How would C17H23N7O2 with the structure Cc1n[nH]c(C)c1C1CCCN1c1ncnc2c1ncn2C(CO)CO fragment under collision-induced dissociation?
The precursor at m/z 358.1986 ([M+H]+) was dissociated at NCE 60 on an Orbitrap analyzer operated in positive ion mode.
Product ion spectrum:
peak_list = {68.0494: 3, 93.0572: 7, 108.0807: 11, 109.0759: 9, 133.0759: 3, 134.0838: 7, 136.0618: 8, 147.0917: 4, 148.0617: 9, 149.1073: 31, 161.0821: 3, 171.0666: 9, 173.0697: 5, 188.0931: 100, 210.0987: 4, 262.1298: 10}
